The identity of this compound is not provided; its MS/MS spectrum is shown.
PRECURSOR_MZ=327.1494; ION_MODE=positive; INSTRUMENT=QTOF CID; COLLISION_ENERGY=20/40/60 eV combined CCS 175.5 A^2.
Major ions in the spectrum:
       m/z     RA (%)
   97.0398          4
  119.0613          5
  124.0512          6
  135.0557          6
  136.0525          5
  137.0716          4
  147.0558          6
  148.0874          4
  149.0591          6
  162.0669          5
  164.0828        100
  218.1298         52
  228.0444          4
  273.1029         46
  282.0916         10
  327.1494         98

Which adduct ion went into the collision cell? [M+H]+. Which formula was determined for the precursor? C14H23N4O3S+. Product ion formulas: 273.1029 C10H17N4O3S+; 218.1298 C12H16N3O+; 164.0828 C8H10N3O+. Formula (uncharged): C14H22N4O3S. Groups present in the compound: aniline nitrogen, sulfonamide, pyrrolidine. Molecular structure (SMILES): CCNS(=O)(=O)C1CCN(c2nccnc2OC2CCC2)C1.
